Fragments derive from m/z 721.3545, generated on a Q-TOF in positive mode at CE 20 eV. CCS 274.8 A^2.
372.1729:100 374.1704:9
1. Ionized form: [2M+Na]+
2. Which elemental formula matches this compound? C18H27N3O2S
3. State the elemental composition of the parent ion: C36H54N6NaO4S2+
